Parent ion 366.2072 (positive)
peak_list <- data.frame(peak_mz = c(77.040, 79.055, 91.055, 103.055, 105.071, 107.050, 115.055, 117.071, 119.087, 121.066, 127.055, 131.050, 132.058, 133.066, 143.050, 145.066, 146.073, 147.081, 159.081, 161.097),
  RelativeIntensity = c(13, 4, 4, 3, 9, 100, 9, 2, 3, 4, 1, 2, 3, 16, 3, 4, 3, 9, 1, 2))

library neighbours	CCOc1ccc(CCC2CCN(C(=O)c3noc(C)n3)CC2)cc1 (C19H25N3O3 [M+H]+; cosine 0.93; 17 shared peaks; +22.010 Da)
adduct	[M+H]+
neutral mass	365.1991
formula	C23H27NO3
precursor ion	C23H28NO3+
fragments	133.066 C9H9O+, 107.050 C7H7O+, 77.040 C6H5+
smiles	O=C(N1CCC(CCc2ccc(O)cc2)CC1)C1(O)Cc2ccccc2C1
instrument	Bruker timsTOF Pro 2
collision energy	60 eV
ccs	193.5
